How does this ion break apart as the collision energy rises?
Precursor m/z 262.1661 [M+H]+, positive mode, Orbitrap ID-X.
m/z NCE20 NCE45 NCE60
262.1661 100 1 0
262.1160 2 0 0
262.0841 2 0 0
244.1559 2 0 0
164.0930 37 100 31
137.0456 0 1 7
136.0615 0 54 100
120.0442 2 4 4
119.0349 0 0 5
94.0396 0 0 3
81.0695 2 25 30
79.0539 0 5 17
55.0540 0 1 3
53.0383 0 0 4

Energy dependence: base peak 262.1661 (C13H20N5O+) at low CE -> 136.0615 (C5H6N5+) at high CE.
FORMULA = C13H19N5O
SMILES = CCn1cnc2c(NC3CCC(O)CC3)ncnc21
